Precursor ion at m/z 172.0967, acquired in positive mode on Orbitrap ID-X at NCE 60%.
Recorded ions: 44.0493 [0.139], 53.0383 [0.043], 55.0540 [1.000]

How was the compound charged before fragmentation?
[M+H]+
Uncharged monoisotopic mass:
171.0895
Ion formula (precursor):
C8H14NO3+
Peak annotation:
55.0540 C4H7+, 53.0383 C4H5+, 44.0493 C2H6N+
Formula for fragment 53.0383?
C4H5+
Q: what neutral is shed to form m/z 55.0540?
C4H7NO3
What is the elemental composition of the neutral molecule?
C8H13NO3
How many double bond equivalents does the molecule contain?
3
Contained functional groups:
carboxylic acid; amide
Putative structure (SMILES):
C(=O)(NC(C)C(=O)O)C1CCC1
